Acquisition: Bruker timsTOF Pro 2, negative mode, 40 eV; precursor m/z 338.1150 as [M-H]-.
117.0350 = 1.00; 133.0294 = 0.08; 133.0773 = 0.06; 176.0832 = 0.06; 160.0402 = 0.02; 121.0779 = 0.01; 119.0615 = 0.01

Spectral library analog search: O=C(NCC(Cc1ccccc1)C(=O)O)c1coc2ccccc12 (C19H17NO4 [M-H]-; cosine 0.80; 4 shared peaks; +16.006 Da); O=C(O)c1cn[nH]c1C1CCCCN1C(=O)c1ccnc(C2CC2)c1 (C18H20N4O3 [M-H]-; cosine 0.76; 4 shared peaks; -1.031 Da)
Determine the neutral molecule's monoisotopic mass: 339.1219
Give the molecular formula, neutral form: C18H17N3O4
What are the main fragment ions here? 176.0832 C9H10N3O-, 133.0773 C8H9N2-, 117.0350 C8H5O-
Identify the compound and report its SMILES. [nH]1ncc(C(=O)O)c1C1CCCCN1C(=O)c1coc2ccccc12
